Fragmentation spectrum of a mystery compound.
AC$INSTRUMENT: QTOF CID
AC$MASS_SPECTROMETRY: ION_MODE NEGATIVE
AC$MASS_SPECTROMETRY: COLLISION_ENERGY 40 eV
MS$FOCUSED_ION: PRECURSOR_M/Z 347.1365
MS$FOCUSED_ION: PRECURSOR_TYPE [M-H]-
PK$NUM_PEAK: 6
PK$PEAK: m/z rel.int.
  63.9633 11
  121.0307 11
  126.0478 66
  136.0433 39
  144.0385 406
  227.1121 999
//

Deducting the [M-H]- adduct from the precursor gives 347.1365 + 1.0073 = 348.1438 Da.
Mass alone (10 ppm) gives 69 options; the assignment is C14H22F2N4O2S, error +1.8 ppm, RDBE 5.
Fragment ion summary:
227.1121 C10H13F2N4-, loss of C4H8O2S
144.0385 C5H4F2N3-, loss of C9H17NO2S
136.0433 C4H10NO2S-, loss of C10H11F2N3
126.0478 C5H5FN3-, loss of C9H16FNO2S
Everything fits N-{[1-(butane-1-sulfonyl)pyrrolidin-3-yl]methyl}-4-(difluoromethyl)pyrimidin-2-amine, C14H22F2N4O2S, SMILES N(CC1CCN(S(=O)(=O)CCCC)C1)c1nccc(C(F)F)n1.
